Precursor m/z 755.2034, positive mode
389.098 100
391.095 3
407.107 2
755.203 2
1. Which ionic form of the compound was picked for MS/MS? [2M+Na]+
2. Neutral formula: C17H22N2O3S2
3. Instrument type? Bruker timsTOF Pro 2
4. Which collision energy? stepped 20/40/60 eV
5. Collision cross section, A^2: 248.4
